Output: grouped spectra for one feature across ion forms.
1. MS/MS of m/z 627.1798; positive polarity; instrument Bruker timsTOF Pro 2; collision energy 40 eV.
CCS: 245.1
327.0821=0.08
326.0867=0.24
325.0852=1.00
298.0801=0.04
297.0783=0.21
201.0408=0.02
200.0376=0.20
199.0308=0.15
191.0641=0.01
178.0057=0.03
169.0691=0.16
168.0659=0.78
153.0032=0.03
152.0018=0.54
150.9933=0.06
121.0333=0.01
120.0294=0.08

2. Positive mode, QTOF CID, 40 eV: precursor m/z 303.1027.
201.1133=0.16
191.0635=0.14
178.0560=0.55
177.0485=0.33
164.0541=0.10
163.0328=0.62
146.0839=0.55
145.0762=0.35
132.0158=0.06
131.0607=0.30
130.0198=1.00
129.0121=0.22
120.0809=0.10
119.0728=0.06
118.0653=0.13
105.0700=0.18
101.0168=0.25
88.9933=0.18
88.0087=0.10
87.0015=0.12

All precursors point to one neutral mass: 302.0953 from 627.1798 as [2M+Na]+, 302.0954 from 303.1027 as [M+H]+.
Molecular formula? C13H14N6OS. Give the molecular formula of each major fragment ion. from the [M+H]+ precursor, 129.0121 C4H5N2OS+; 105.0700 C8H9+; 101.0168 C3H5N2S+; 88.0087 C2H4N2S+; 87.0015 C2H3N2S+. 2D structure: Cc1cc(C)cc(-n2nnnc2SCc2nnc(C)o2)c1.
